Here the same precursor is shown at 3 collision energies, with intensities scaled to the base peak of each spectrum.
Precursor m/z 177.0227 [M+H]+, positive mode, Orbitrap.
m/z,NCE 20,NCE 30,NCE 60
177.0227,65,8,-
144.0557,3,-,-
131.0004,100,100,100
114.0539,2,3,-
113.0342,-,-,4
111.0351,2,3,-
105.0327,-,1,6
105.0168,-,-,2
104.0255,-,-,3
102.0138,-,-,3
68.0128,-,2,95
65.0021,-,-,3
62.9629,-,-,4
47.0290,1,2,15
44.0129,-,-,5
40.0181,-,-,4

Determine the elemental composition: C6H6ClFN2O. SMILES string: FCCOc1cnnc(Cl)c1.
